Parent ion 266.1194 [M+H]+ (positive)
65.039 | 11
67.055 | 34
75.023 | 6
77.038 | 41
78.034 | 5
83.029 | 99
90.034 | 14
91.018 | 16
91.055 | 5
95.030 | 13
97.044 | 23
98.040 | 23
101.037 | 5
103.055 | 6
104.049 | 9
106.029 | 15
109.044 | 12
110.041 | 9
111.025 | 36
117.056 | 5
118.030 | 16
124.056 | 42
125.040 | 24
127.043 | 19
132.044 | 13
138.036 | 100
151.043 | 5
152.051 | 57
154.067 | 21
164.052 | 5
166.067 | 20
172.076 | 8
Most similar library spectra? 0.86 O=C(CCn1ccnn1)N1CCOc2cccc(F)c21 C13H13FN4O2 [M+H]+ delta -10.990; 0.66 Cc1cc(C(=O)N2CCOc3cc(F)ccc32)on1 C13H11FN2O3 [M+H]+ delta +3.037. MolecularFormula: C14H16FNO3. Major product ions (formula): 152.051 C8H7FNO+, 138.036 C7H5FNO+, 124.056 C7H7FN+, 83.029 C5H4F+, 77.038 C6H5+. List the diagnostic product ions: 77.038 = phenyl. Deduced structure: O=C(C1CCCOC1)N1CCOc2cccc(F)c21. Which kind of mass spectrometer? Bruker timsTOF Pro 2. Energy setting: 60 eV. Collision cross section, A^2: 151.0.
